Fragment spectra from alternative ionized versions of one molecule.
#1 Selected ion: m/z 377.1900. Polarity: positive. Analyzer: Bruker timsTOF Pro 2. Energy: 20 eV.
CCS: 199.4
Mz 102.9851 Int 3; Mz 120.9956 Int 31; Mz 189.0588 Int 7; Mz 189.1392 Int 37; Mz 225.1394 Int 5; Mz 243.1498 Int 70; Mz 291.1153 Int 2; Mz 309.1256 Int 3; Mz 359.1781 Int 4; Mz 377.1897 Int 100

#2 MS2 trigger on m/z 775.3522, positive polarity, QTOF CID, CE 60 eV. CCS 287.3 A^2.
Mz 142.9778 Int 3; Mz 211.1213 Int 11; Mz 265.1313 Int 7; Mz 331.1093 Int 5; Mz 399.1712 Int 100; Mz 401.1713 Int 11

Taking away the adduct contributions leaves 376.1827 from 377.1900 as [M+H]+, 376.1815 from 775.3522 as [2M+Na]+.
{"formula": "C20H28N2O3S", "fragments": "from the [M+H]+ precursor, 243.1498 C15H19N2O+, 225.1394 C15H17N2+, 189.1392 C12H17N2+, 189.0588 C8H13O3S+, 120.9956 C3H5O3S+", "smiles": "c1cn(CC(C)C)c2ccc(NC(=O)CCS(=O)(=O)C3CCCC3)cc12"}
